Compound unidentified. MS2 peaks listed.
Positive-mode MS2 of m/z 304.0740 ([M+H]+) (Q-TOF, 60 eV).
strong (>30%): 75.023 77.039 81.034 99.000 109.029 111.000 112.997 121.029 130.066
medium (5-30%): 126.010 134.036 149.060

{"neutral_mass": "303.0662", "fragments": "130.066 C9H8N+, 121.029 C7H5O2+, 111.000 C6H4Cl+, 109.029 C6H5O2+, 81.034 C5H5O+", "formula": "C16H14ClNO3", "smiles": "CC1Oc2ccccc2OC1C(=O)Nc1cccc(Cl)c1", "name": "N-(3-chlorophenyl)-3-methyl-2,3-dihydro-1,4-benzodioxine-2-carboxamide"}
